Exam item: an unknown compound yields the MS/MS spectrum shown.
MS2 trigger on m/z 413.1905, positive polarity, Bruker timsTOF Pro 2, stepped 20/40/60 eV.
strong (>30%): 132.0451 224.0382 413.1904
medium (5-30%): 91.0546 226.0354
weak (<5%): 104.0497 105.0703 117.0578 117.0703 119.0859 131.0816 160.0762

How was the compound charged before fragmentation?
[M+H]+
Calculated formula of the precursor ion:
C23H29N2O3S+
What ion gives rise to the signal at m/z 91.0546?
C7H7+
Neutral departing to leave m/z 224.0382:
C13H19N
Fingerprint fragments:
91.0546 = benzyl/tropylium
Anyone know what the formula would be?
C23H28N2O3S
Substructures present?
amide, aniline nitrogen, sulfonamide, benzene ring, pyrrolidine
Structural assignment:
CCC(c1ccccc1)C1CCCN1C(=O)c1ccc(N2CCCS2(=O)=O)cc1
